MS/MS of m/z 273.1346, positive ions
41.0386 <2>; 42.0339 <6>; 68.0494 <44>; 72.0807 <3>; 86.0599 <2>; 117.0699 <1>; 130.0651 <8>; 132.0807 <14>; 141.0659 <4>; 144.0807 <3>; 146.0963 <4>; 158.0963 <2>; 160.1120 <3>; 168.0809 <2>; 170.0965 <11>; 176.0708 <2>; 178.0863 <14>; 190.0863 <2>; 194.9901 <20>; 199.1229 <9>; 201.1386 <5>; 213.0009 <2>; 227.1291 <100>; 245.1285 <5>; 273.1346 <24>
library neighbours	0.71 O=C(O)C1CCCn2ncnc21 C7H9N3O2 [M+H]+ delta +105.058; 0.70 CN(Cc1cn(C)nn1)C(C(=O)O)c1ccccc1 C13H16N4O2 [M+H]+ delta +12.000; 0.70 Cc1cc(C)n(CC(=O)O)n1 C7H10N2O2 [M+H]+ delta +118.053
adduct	[M+H]+
neutral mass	272.1273
formula	C14H16N4O2
smiles	Cn1cc(CN2Cc3ccccc3CC2C(=O)O)nn1
instrument	Orbitrap ID-X
collision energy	NCE 20%
